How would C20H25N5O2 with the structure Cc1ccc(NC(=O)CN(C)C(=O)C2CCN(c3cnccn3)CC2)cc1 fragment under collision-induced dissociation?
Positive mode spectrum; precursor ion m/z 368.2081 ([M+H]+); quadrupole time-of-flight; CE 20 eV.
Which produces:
Mass | intensity | ion
162.103 | 6 | C9H12N3+
190.098 | 81 | C10H12N3O+
261.135 | 100 | C13H17N4O2+
368.209 | 26 | C20H26N5O2+
